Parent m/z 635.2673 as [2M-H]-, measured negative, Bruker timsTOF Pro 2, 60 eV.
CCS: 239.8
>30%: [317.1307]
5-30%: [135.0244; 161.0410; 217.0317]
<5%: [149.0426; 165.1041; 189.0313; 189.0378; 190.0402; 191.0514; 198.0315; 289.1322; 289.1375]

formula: C17H19FN2O3
fragments: 317.1307 C17H18FN2O3-, 161.0410 C10H6FO-
smiles: NC1CCCN(C(=O)c2ccc(COc3ccc(F)cc3)o2)C1
name: 1-{5-[(4-fluorophenoxy)methyl]furan-2-carbonyl}piperidin-3-amine
